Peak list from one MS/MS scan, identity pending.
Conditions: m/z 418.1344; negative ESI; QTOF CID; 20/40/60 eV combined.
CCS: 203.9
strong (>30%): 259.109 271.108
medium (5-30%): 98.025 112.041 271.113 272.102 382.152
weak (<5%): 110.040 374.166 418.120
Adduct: [M+Cl]-
Formula: C21H22FN3O3
Smiles: Cc1cccc(NC(=O)CNC(=O)C2CC(=O)N(c3ccccc3F)C2)c1C
